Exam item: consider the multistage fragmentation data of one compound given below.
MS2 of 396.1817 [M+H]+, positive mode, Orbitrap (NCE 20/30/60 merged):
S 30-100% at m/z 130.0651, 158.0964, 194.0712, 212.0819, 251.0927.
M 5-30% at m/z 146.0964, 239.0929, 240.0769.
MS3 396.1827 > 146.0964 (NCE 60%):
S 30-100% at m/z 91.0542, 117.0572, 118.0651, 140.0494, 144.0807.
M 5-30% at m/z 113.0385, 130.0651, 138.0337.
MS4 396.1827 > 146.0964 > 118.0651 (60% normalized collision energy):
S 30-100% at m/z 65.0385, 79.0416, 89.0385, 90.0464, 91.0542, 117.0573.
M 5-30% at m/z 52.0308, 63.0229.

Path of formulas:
C24H22N5O+ -(C14H10N4O)-> C10H12N+ -(C2H4)-> C8H8N+
Formula	C24H21N5O
Smiles	O=C(c1cc(-c2cnc3[nH]ccc3c2)ccn1)N1CC2(CCC2)C1c1cccnc1
